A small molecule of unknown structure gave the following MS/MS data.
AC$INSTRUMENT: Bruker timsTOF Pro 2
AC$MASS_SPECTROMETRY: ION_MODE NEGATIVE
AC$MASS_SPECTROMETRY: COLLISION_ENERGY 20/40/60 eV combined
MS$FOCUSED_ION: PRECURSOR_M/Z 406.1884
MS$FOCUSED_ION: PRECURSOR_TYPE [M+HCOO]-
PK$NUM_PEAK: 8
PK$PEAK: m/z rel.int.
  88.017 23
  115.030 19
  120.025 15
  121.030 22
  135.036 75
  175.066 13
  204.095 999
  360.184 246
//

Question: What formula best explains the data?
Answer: C18H24FN5O2
Question: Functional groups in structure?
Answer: secondary amine, aniline nitrogen, nitrile, urea, benzene ring, piperazine, aryl fluoride
Question: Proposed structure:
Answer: C1CNCC(CNC(=O)N2CCN(c3cccc(F)c3C#N)CC2)OC1
